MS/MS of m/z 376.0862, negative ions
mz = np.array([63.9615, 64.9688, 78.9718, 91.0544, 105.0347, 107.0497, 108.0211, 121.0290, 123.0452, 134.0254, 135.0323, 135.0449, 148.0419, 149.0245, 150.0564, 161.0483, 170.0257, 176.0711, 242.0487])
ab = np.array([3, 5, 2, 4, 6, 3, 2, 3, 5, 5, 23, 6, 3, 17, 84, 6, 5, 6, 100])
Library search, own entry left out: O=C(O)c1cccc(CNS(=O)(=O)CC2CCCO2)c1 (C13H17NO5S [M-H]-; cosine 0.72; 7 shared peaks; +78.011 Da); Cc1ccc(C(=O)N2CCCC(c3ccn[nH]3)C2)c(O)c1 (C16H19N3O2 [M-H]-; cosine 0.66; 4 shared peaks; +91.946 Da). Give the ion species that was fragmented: [M-H]-. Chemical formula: C18H19NO6S. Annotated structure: c1cc(CS(=O)(=O)NC2CCOc3c(OC)cccc32)ccc1C(=O)O. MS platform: Bruker timsTOF Pro 2. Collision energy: 40 eV. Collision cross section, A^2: 191.2.
